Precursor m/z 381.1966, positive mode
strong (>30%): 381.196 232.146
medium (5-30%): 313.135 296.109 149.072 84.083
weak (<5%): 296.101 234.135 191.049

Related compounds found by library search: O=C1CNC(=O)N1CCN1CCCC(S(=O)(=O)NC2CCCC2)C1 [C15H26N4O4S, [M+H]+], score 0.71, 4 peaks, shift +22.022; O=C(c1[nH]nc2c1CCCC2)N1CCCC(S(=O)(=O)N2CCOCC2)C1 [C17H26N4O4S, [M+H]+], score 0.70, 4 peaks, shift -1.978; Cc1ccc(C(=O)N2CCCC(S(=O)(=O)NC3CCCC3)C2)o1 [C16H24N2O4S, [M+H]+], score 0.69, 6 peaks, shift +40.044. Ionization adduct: [M+H]+. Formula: C18H28N4O3S. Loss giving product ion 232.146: C5H11NO2S. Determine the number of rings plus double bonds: 7. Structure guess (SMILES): c1(C(=O)N2CCCC(S(=O)(=O)NC3CCCC3)C2)[nH]nc2c1CCCC2. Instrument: Bruker timsTOF Pro 2. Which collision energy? 20 eV. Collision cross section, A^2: 192.9.
